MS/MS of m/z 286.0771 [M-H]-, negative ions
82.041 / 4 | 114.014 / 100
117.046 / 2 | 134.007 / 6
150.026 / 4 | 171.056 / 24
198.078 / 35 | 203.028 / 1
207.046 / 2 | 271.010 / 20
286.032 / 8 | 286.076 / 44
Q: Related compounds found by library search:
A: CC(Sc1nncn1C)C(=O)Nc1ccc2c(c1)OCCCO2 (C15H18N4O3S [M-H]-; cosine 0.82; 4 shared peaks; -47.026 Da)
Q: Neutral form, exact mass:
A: 287.0841
Q: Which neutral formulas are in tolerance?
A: C8H16F2N3O4P (-0.9 ppm), C13H13N5OS (+1.0 ppm), C7H15F2N5O3S (-6.9 ppm); 34 CHNOPSFCl formulas within 10 ppm
Q: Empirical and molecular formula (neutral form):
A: C13H13N5OS
Q: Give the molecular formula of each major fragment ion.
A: 171.056 C10H7N2O-; 114.014 C3H4N3S-; 82.041 C3H4N3-
Q: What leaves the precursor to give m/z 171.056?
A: C3H5N3S
Q: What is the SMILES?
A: CC(Sc1nncn1C)C(=O)Nc1ccc(C#N)cc1
Q: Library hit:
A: N-(4-cyanophenyl)-2-[(4-methyl-4H-1,2,4-triazol-3-yl)sulfanyl]propanamide
Q: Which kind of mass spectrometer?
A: Bruker timsTOF Pro 2
Q: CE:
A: 20 eV
Q: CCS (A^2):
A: 175.9
